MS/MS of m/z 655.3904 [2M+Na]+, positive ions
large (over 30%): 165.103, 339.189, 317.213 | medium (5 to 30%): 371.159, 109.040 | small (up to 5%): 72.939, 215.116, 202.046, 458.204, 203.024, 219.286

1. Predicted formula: C16H24N6O
2. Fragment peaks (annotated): 339.189 C16H24N6NaO+, 165.103 C9H13N2O+, 109.040 C5H5N2O+
3. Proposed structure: CCCCn1cc(C(=O)N2CCCC2c2n[nH]c(C)n2)c(C)n1
4. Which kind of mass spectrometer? Bruker timsTOF Pro 2
5. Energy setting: 20/40/60 eV combined
6. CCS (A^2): 258.4
